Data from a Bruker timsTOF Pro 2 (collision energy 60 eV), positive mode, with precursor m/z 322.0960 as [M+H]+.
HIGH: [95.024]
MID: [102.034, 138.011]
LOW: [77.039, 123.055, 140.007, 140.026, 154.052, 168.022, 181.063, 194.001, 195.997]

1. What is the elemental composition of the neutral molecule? C15H16ClN3O3
2. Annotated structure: CCn1nccc1C(=O)Nc1c(C)cc(Cl)cc1C(=O)OC
